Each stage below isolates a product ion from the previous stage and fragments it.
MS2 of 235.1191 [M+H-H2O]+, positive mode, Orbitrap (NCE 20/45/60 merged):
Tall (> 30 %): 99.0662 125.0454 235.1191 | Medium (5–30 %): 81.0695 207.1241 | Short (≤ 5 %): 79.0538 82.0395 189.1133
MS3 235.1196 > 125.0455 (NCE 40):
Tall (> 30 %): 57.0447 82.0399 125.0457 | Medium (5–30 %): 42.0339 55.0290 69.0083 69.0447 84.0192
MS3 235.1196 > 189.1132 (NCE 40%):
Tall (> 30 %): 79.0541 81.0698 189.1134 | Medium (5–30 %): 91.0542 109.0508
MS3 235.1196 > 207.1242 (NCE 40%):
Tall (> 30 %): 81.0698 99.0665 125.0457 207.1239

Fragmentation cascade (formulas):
C11H15N4O2+ -(C7H10O)-> C4H5N4O+
C11H15N4O2+ -(CH2O2)-> C10H13N4+
C11H15N4O2+ -(CO)-> C10H15N4O+
Formula: C11H16N4O3
Smiles: Cc1nc(NC(=O)C2CCCC(C(=O)O)C2)n[nH]1
